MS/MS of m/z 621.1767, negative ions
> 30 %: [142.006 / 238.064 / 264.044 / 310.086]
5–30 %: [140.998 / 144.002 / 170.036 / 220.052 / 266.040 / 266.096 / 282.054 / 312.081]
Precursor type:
[2M-H]-
Which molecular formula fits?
C15H18ClNO4
What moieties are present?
carboxylic acid, amide, benzene ring, aryl chloride
Which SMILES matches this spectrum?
c1(OCC)cc(Cl)ccc1NC(=O)C1CCC(C(=O)O)C1
Instrument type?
Bruker timsTOF Pro 2
CE:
60 eV
Collision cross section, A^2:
234.5
